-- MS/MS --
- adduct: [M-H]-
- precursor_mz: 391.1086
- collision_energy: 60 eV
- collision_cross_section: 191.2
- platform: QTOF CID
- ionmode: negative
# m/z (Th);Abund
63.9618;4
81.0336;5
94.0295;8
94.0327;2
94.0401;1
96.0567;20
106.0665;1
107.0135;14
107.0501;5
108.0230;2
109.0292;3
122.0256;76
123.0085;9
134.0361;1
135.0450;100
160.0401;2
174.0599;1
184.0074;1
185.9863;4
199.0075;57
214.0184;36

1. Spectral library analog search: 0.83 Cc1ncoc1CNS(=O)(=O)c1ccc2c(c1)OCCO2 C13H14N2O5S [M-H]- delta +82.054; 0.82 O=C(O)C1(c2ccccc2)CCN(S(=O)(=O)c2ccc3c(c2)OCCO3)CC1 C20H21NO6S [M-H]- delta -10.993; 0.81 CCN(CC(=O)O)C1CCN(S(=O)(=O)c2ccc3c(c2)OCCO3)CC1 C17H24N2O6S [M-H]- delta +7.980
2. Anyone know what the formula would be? C17H20N4O5S
3. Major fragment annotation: 214.0184 C8H8NO4S-; 199.0075 C8H7O4S-; 135.0450 C8H7O2-; 107.0135 C6H3O2-; 96.0567 C4H6N3-
4. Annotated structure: Cn1nccc1N1CCCC(NS(=O)(=O)c2ccc3c(c2)OCCO3)C1=O
